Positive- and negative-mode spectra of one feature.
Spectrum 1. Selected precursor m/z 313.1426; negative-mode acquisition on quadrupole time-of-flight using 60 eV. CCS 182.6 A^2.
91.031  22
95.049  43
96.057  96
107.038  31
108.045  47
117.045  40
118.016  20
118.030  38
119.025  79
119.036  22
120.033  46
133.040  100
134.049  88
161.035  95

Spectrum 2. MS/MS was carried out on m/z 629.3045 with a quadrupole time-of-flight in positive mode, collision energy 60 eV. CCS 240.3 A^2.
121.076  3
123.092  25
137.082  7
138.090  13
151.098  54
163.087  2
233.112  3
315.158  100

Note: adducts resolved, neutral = 314.1499 from 313.1426 as [M-H]-, 314.1486 from 629.3045 as [2M+H]+.
- What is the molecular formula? C15H18N6O2
- Major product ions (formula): from the [2M+H]+ precursor, 315.158 C15H19N6O2+, 151.098 C7H11N4+, 137.082 C6H9N4+, 123.092 C7H11N2+
- Give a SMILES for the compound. Cc1oc(NC(=O)CN2CCn3c(C)nnc3C2)c(C#N)c1C
